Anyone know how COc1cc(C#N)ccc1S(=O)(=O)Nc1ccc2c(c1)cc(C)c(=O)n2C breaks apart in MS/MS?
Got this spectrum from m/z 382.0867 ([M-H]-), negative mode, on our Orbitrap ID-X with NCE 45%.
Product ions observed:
large (30-100%): 276.089 302.092 303.100
medium (5-30%): 133.016 186.079 187.087 271.074 286.098 288.077 382.086
small (0-5%): 102.035 132.045 172.063 261.066 287.069 291.113
